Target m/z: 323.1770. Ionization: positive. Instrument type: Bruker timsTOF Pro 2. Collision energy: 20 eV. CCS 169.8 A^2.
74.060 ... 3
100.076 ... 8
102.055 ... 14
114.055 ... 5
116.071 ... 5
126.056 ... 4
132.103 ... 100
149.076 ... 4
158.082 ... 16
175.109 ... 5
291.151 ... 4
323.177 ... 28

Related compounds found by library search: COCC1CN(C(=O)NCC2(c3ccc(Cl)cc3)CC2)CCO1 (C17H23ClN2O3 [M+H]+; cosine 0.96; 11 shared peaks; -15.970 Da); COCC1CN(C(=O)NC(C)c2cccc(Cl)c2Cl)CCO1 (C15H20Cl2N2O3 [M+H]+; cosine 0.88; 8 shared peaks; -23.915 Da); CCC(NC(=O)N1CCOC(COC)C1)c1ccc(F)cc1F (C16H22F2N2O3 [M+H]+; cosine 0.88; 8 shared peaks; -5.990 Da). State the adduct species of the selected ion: [M+H]+. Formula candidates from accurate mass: C17H23FN2O3 (+1.4 ppm), C15H28FO4P (-3.7 ppm), C25H22 (-7.5 ppm); 28 CHNOPSFCl formulas within 10 ppm. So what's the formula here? C17H23FN2O3. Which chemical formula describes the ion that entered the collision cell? C17H24FN2O3+. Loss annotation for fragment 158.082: C10H12FN. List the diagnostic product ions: 100.076 = methylene-morpholinium. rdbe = 7. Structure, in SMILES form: COCC1CN(C(=O)NCC2(c3ccccc3F)CC2)CCO1. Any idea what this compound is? N-{[1-(2-fluorophenyl)cyclopropyl]methyl}-2-(methoxymethyl)morpholine-4-carboxamide.
